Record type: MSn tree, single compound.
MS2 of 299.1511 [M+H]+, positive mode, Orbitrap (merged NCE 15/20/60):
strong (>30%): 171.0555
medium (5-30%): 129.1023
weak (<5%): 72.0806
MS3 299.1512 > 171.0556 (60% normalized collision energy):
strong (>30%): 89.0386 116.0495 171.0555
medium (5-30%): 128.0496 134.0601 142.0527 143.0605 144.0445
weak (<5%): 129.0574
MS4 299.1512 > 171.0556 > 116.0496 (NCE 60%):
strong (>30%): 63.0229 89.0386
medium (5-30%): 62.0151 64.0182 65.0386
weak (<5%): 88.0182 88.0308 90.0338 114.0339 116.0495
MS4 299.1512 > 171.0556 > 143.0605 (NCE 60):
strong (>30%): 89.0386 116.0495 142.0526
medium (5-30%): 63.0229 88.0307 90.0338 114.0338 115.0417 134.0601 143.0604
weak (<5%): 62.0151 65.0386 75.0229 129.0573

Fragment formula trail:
C16H19N4O2+ -(C6H12N2O)-> C10H7N2O+ -(C2HNO)-> C8H6N+
C16H19N4O2+ -(C6H12N2O)-> C10H7N2O+ -(CO)-> C9H7N2+
Q: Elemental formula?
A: C16H18N4O2
Q: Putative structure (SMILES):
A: O=C(NCC(=O)N1CCCC1)Nc1ccc2cnccc2c1
